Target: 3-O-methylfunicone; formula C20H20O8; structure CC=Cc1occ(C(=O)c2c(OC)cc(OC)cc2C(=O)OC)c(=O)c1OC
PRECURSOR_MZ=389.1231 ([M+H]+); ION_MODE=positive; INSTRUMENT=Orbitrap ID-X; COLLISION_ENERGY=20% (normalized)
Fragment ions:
Product m/z;height
193.050;0.05
211.060;1.00
329.102;0.04
357.097;0.58
389.124;0.07
